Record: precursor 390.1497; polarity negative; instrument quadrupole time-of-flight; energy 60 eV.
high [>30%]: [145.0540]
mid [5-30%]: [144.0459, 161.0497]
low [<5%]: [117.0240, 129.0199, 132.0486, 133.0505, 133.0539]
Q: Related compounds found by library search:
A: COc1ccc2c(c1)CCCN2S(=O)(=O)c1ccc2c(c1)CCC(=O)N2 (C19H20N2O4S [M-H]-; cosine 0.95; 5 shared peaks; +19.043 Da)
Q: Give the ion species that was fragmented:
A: [M-H]-
Q: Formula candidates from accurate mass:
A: C19H25N3O4S (+1.0 ppm), C14H23ClF5N5 (+1.9 ppm), C15H26F4NO4P (+8.7 ppm); 105 CHNOPSFCl formulas within 10 ppm
Q: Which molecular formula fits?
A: C19H25N3O4S
Q: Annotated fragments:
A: 145.0540 C9H7NO-; 144.0459 C9H6NO-
Q: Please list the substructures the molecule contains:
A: lactam; tertiary amine; sulfonamide; benzene ring; furan
Q: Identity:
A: N-[2-(dimethylamino)ethyl]-N-[(5-methylfuran-2-yl)methyl]-2-oxo-1,2,3,4-tetrahydroquinoline-6-sulfonamide
Q: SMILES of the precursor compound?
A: Cc1ccc(CN(CCN(C)C)S(=O)(=O)c2ccc3c(c2)CCC(=O)N3)o1
